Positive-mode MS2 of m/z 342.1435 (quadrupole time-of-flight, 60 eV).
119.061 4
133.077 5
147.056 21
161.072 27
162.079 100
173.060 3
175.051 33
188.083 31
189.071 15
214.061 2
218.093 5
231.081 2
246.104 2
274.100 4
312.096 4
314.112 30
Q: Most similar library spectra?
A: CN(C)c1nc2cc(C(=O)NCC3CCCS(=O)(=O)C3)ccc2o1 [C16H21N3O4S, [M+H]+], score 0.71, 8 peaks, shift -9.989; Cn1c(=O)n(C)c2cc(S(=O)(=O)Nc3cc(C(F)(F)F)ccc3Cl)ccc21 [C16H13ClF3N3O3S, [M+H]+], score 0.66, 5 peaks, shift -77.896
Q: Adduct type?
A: [M+H]+
Q: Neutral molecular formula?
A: C16H18F3N3O2
Q: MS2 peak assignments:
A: 314.112 C14H15F3N3O2+, 218.093 C11H12N3O2+, 175.051 C9H7N2O2+, 162.079 C9H10N2O+, 119.061 C7H7N2+
Q: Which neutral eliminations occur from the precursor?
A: C2H4 (ethylene) to 314.112
Q: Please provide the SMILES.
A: CN(C)c1nc2cc(C(=O)NCC3(C(F)(F)F)CCC3)ccc2o1
